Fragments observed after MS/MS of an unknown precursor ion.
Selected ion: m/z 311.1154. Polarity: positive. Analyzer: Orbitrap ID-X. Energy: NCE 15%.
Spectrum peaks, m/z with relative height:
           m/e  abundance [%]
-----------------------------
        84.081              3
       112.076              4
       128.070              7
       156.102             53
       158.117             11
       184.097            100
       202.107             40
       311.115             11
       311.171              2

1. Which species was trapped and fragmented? [M+H]+
2. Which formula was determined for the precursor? C15H20ClN2O3+
3. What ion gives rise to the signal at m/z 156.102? C8H14NO2+
4. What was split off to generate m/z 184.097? C6H6ClN
5. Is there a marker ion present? 84.081 = tetrahydropyridinium (piperidine type)
6. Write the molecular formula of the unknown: C15H19ClN2O3
7. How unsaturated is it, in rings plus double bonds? 7
8. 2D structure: O=C(OCC)C1CCN(C(=O)Nc2ccccc2Cl)CC1
